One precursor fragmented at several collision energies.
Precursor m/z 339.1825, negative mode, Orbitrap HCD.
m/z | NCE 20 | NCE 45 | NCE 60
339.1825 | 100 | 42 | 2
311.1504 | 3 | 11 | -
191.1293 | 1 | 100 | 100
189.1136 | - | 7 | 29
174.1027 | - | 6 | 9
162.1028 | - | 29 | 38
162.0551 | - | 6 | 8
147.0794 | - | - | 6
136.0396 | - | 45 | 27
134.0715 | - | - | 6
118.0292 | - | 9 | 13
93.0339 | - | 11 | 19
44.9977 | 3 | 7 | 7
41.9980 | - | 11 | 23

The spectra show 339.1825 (C19H23N4O2-) as the strongest signal at low energy, with 191.1293 (C10H15N4-) taking its place at high energy.
{"adduct": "[M-H]-", "formula": "C19H24N4O2", "smiles": "CCOc1ccccc1C(=O)N1CCC(c2nc(C3CC3)n[nH]2)CC1", "name": "4-(5-CYCLOPROPYL-4H-1,2,4-TRIAZOL-3-YL)-1-(2-ETHOXYBENZOYL)PIPERIDINE"}
